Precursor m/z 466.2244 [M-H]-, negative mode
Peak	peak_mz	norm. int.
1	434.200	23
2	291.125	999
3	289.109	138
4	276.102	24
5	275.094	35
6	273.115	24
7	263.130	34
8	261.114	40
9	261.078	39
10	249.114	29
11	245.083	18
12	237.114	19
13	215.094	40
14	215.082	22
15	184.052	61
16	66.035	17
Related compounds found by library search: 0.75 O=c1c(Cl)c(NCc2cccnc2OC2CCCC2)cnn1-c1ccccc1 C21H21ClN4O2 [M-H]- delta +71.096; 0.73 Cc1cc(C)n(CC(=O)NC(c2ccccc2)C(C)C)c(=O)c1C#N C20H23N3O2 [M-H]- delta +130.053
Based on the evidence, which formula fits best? C28H29N5O2
Best-matching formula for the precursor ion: C28H28N5O2-
Structure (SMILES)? COc1nc2c(c(C)nn2-c2ccccc2)c(C)c1CCC(=O)NCCc1c[nH]c2ccccc12
Compound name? N-[2-(1H-INDOL-3-YL)ETHYL]-3-{6-METHOXY-3,4-DIMETHYL-1-PHENYL-1H-PYRAZOLO[3,4-B]PYRIDIN-5-YL}PROPANAMIDE
Which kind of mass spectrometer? Orbitrap ID-X, MSn scans merged into one pseudo-MS2
Energy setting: NCE 20/30/40/60 merged
